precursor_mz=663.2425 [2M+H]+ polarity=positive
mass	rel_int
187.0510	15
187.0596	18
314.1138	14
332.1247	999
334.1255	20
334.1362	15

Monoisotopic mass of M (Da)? 331.1168. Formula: C16H17N3O5. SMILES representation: Cc1noc(-c2ccccc2C(=O)N2CCOC(CC(=O)O)C2)n1. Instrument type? Bruker timsTOF Pro 2. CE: 20 eV. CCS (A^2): 234.5.
